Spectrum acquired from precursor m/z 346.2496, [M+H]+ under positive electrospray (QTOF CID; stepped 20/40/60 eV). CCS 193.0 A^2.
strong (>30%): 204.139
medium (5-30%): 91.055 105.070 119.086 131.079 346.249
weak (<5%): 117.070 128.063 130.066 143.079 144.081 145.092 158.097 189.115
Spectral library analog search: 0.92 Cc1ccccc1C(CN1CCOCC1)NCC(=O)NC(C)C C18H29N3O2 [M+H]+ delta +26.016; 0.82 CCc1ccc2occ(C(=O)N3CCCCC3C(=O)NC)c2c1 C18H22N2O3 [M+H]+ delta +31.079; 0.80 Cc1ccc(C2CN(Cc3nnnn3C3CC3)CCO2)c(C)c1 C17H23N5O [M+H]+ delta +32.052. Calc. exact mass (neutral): 345.2416. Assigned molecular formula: C20H31N3O2. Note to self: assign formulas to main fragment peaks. 204.139 C13H18NO+, 158.097 C11H12N+, 144.081 C10H10N+, 130.066 C9H8N+, 119.086 C9H11+, 117.070 C9H9+, 105.070 C8H9+, 91.055 C7H7+. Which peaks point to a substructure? 91.055 = benzyl/tropylium. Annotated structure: Cc1ccc(C(CN2CCOCC2)NCC(=O)NC2CCCC2)cc1.
